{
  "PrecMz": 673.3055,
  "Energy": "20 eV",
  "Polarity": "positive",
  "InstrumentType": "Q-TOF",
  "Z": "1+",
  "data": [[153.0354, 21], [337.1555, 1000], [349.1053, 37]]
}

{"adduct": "[2M+H]+", "formula": "C17H21FN2O4", "fragments": "337.1555 C17H22FN2O4+"}
